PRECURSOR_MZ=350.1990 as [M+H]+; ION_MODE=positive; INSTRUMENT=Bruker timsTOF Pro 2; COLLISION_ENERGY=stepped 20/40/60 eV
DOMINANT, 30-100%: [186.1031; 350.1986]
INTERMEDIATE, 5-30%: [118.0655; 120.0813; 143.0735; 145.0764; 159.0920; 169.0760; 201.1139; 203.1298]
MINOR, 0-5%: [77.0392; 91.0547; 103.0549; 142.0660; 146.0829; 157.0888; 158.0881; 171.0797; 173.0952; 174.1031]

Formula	C20H23N5O
Name	2-amino-N-{[6-(3,5-dimethyl-1H-pyrazol-1-yl)pyridin-3-yl]methyl}-3-phenylpropanamide
Smiles	Cc1cc(C)n(-c2ccc(CNC(=O)C(N)Cc3ccccc3)cn2)n1
